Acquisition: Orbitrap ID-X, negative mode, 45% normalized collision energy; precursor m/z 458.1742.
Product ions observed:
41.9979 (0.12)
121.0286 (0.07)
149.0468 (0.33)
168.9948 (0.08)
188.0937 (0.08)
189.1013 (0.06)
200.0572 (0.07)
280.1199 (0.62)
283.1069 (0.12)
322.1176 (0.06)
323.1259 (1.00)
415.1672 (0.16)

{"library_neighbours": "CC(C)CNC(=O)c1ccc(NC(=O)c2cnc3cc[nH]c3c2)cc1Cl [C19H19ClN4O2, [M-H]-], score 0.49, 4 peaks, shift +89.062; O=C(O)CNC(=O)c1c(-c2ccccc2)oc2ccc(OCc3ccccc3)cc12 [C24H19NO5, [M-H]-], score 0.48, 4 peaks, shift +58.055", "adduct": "[M-H]-", "formula": "C23H29N3O5S", "precursor_ion": "C23H28N3O5S-", "fragments": "415.1672 C22H27N2O4S-, 121.0286 C7H5O2-, 41.9979 CNO-", "rdbe": "11", "groups": "amide, aniline nitrogen, sulfonamide, benzene ring, pyrrolidine", "smiles": "CC(C)CCOc1ccc(S(=O)(=O)Nc2ccc(C(=O)N3CCCC3)cc2)cc1C(N)=O", "name": "2-(isopentyloxy)-5-{[4-(1-pyrrolidinylcarbonyl)anilino]sulfonyl}benzamide"}
